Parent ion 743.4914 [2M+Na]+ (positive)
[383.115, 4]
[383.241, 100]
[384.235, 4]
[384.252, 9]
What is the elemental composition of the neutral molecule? C20H32N4O2. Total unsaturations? 7. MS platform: Bruker timsTOF Pro 2. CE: 20 eV. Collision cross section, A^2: 275.0.
